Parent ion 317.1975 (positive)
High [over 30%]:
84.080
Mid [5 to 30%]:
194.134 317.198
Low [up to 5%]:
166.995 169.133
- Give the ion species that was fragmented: [M+H]+
- Exact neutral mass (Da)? 316.1899
- Formulas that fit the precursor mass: C17H24N4O2 (+0.9 ppm), C10H24N10S (-1.2 ppm), C12H27F3N4S (-2.0 ppm), C17H32OS2 (+2.4 ppm), C14H25FN4O3 (-2.7 ppm); 11 CHNOPSFCl formulas within 5 ppm
- Formula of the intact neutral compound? C17H24N4O2
- Which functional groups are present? amide, tertiary amine, pyridine, piperazine, pyrrolidine
- Best-matching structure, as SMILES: Cc1cccc(C(=O)N2CCN(C(=O)CN3CCCC3)CC2)n1
- Which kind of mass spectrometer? Orbitrap ID-X
- Which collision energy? 30% (normalized)
